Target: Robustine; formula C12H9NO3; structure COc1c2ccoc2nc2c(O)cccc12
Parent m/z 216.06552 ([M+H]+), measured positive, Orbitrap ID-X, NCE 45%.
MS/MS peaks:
5-30%:
145.05244,216.06612 [C12H10NO3+]
above 30% of base peak:
201.04248 [C11H7NO3+]
